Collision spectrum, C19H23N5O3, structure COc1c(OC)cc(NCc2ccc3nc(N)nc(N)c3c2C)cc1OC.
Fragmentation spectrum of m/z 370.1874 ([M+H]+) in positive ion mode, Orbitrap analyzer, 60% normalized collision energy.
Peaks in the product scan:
131.0604 3
145.0761 20
146.0840 20
170.0714 41
187.0980 100
188.0824 6
188.1057 20
